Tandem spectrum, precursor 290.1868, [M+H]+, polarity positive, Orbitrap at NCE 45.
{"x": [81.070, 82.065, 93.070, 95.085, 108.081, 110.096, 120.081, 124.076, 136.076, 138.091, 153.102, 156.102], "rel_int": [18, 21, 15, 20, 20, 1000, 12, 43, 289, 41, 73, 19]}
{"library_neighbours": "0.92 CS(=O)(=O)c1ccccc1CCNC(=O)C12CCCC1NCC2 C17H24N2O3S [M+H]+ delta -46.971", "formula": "C16H23N3O2", "precursor_ion": "C16H24N3O2+", "fragments": "153.102 C8H13N2O+, 138.091 C8H12NO+, 136.076 C8H10NO+, 124.076 C7H10NO+, 110.096 C7H12N+", "smiles": "C(=O)(NCCc1ccnc(OC)c1)C12CCCC1NCC2"}
